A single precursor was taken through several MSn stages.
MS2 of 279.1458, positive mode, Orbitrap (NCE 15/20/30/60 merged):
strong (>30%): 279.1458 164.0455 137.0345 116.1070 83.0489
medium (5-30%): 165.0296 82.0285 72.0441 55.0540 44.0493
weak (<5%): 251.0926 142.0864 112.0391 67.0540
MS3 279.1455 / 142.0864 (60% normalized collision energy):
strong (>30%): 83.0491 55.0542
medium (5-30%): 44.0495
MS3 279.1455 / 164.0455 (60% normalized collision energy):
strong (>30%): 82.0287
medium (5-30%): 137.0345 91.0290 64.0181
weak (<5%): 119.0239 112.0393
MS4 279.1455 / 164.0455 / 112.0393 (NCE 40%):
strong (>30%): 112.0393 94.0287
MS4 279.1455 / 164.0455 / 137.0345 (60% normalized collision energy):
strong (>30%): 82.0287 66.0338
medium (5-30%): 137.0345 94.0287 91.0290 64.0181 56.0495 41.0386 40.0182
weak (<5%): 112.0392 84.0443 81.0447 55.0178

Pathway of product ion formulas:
C13H19N4O3+, minus C6H7N3O gives C7H12NO2+
C13H19N4O3+, minus C6H13NO gives C7H6N3O2+, minus C2N2 gives C5H6NO2+
C13H19N4O3+, minus C6H13NO gives C7H6N3O2+, minus CHN gives C6H5N2O2+
Which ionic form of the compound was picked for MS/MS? [M+H]+
Elemental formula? C13H18N4O3
Any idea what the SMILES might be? CN(CC1CCOC1)C(=O)Nc1cccc(C(N)=O)n1
